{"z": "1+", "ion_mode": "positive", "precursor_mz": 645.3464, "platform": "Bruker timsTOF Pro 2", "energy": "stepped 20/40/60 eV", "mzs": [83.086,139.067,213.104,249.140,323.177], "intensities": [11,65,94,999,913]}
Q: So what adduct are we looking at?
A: [2M+H]+
Q: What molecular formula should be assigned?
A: C17H23FN2O3
Q: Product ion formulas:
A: 323.177 C17H24FN2O3+, 139.067 C7H8FN2+
Q: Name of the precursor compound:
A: ethyl 2-[(3-cyclohexaneamido-4-fluorophenyl)amino]acetate
Q: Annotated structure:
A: C1CCCC(C(=O)Nc2cc(NCC(=O)OCC)ccc2F)C1
